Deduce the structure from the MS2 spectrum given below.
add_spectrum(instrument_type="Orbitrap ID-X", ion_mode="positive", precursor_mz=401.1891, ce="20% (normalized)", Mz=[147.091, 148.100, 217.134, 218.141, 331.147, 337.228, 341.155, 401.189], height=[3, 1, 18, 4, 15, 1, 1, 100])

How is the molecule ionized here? [M+H]+. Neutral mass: 400.1821. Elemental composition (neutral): C22H28N2O3S. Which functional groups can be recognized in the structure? amide, aniline nitrogen, sulfonamide, benzene ring. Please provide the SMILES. c1(S(=O)(=O)Nc2ccc3c(c2)N(C(=O)C(C)C)CCC3)cc(C)c(C)cc1C.
